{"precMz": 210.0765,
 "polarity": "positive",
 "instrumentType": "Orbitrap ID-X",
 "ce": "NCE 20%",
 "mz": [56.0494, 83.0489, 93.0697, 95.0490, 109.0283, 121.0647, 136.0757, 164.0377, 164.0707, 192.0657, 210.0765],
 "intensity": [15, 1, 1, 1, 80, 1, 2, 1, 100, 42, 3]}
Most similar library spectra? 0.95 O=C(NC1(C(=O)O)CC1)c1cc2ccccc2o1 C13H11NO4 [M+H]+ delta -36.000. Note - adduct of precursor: [M+H]+. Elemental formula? C10H11NO4. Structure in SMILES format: C(=O)(O)C1(NC(=O)c2occc2C)CC1.
